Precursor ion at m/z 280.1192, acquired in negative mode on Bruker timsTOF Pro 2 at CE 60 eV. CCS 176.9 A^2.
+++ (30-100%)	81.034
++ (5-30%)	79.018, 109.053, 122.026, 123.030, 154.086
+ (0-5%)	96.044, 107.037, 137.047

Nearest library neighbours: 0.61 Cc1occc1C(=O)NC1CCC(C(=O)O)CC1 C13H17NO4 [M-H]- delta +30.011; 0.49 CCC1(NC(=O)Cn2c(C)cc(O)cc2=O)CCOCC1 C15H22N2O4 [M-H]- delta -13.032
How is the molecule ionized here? [M-H]-
Which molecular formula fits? C14H19NO5
What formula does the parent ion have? C14H18NO5-
Which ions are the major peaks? 122.026 C6H4NO2-, 81.034 C5H5O-, 79.018 C5H3O-
Groups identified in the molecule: carboxylic acid, amide, furan
SMILES: Cc1occc1C(=O)NCC1(CC(=O)O)CCOCC1
